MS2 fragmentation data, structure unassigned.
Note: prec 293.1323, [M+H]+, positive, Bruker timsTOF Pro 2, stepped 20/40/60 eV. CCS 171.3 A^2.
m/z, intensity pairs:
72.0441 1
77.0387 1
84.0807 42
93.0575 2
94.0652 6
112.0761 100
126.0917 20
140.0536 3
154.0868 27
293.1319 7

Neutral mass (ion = [M+H]+): 293.1323 - 1.0073 = 292.1250 Da.
Mass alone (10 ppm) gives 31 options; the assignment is C15H20N2O2S, error +1.6 ppm, RDBE 7.
Annotated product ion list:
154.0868 C8H12NO2+, loss of C7H9NS
126.0917 C7H12NO+, loss of C8H9NOS
112.0761 C6H10NO+, loss of C9H11NOS
94.0652 C6H8N+, loss of C9H13NO2S
84.0807 C5H10N+, loss of C10H11NO2S; tetrahydropyridinium (piperidine type)
Match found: C15H20N2O2S / CSc1ccccc1NC(=O)C1CCN(C(C)=O)CC1
